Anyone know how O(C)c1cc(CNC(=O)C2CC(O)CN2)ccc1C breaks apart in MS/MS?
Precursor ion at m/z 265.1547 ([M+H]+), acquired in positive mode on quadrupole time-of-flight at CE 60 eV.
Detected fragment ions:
strong (>30%): 91.0548 77.0391 120.0577 103.0550 135.0815 105.0706 86.0607 79.0545
medium (5-30%): 68.0499 102.0467
weak (<5%): 115.0554 105.0347
